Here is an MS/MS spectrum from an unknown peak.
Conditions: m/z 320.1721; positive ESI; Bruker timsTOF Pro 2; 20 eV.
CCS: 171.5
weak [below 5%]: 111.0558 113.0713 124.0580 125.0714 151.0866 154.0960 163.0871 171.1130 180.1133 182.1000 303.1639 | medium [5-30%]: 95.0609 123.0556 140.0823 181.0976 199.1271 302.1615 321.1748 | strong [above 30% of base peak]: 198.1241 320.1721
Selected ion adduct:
[M+H]+
Which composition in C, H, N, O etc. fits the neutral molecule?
C15H21N5O3
What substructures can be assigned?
amide, pyrazole
Output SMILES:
CCn1cc(OC2COCC2NC(=O)Cc2ccn(C)n2)cn1
Best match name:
N-[(3S,4S)-4-[(1-ethyl-1H-pyrazol-4-yl)oxy]oxolan-3-yl]-2-(1-methyl-1H-pyrazol-3-yl)acetamide
